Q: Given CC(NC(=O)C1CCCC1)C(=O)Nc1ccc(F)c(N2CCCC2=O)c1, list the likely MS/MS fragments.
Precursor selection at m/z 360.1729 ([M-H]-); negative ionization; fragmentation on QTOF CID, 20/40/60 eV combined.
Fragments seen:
143.061 4; 166.088 12; 173.072 7; 175.068 6; 193.079 94; 264.116 32; 360.173 100
